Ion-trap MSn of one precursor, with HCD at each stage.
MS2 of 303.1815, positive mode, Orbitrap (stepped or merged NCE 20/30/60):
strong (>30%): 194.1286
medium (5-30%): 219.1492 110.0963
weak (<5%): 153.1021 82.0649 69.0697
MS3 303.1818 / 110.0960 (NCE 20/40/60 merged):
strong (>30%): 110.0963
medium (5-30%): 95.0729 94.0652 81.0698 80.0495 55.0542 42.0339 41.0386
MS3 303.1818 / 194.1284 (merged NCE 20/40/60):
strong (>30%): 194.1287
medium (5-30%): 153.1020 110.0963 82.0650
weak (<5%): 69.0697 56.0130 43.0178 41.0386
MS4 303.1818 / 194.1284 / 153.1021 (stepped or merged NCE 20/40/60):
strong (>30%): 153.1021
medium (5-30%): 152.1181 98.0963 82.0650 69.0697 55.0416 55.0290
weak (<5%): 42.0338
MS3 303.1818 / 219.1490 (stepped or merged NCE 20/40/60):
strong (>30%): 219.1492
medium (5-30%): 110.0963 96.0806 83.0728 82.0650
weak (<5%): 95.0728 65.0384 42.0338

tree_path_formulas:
C16H23N4O2+, minus C9H11N3O2 gives C7H12N+
C16H23N4O2+, minus C6H7NO gives C10H16N3O+, minus C2H3N gives C8H13N2O+
C16H23N4O2+, minus C3H4N2O gives C13H19N2O+
Question: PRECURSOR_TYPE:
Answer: [M+H]+
Question: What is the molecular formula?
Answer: C16H22N4O2
Question: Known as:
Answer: 3-methyl-4-({1-[(5-methyl-1,2,4-oxadiazol-3-yl)methyl]piperidin-4-yl}methoxy)pyridine
Question: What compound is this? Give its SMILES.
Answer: Cc1nc(CN2CCC(COc3ccncc3C)CC2)no1
